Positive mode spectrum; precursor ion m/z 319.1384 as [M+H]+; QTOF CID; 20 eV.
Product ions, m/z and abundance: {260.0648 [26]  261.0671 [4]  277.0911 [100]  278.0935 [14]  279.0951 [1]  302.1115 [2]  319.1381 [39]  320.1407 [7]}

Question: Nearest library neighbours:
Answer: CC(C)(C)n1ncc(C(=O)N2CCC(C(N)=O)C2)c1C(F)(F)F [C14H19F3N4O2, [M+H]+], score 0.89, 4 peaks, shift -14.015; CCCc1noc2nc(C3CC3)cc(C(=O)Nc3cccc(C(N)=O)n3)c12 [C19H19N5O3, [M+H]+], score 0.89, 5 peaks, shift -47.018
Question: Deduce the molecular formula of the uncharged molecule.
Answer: C13H17F3N4O2
Question: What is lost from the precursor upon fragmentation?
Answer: C3H6 (propene) to 277.0911
Question: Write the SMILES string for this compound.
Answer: c1cnc(N2CC(C(N)=O)C(C(F)(F)F)C2)c(OC(C)C)n1
